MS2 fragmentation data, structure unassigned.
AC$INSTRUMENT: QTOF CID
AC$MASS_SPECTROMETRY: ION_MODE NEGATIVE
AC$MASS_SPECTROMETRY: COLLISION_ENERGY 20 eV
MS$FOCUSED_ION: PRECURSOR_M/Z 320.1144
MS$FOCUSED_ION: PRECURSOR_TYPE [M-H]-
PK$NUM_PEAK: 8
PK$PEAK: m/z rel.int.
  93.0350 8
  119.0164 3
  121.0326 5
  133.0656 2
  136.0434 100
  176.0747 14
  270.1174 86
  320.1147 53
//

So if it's [M-H]-, the molecule itself is 320.1144 + 1.0073 = 321.1217 Da.
formula_candidates=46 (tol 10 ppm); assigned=C14H21F2NO3S; error=+2.0 ppm; rdbe=4
Given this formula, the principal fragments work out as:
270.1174 C13H20NO3S-, loss of CF2
176.0747 C7H14NO2S-, loss of C7H6F2O
136.0434 C4H10NO2S-, loss of C10H10F2O
121.0326 C4H9O2S-, loss of C10H11F2NO
93.0350 C6H5O-, loss of C8H15F2NO2S
Final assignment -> N-{1-[2-(difluoromethoxy)phenyl]propyl}butane-1-sulfonamide, C14H21F2NO3S, CCCCS(=O)(=O)NC(CC)c1ccccc1OC(F)F
